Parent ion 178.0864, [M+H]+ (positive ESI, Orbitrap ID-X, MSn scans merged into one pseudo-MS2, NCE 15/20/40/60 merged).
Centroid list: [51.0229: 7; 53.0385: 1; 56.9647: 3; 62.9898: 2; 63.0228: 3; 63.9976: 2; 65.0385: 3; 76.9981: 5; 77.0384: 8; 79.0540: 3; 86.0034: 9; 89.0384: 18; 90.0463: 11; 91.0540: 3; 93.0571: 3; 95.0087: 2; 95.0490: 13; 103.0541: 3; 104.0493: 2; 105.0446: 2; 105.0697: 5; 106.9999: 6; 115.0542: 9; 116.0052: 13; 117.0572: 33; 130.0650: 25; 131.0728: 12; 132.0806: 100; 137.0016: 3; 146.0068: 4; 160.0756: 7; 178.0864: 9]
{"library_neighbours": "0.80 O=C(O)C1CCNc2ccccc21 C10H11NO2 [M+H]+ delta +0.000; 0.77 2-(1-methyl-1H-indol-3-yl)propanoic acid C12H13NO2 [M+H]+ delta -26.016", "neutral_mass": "177.0790", "candidate_formulas": "C10H11NO2 (+0.8 ppm)", "formula": "C10H11NO2", "fragments": "132.0806 C9H10N+; 131.0728 C9H9N+; 130.0650 C9H8N+; 117.0572 C8H7N+; 89.0384 C7H5+", "diagnostic_ions": "77.0384 = phenyl", "groups": "carboxylic acid, aniline nitrogen, benzene ring", "smiles": "O=C(O)C1(Nc2ccccc2)CC1", "name": "1-(Phenylamino)cyclopropane-1-carboxylic acid"}
